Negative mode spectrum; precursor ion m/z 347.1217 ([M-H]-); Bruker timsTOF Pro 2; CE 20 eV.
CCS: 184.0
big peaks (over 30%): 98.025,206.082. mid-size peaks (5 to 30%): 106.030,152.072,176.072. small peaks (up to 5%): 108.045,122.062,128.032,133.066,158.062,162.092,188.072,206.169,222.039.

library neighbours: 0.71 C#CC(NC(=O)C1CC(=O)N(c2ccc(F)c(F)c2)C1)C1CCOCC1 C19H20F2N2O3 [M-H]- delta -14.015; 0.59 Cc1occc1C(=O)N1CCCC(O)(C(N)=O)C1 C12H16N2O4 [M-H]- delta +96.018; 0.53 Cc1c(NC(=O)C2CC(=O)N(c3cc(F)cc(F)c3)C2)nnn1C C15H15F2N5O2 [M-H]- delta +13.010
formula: C18H18F2N2O3
fragments: 206.082 C11H12NO3-; 176.072 C10H10NO2-; 98.025 C4H4NO2-
smiles: C#CC(NC(=O)C1CC(=O)N(c2ccc(F)c(F)c2)C1)C1CCCO1
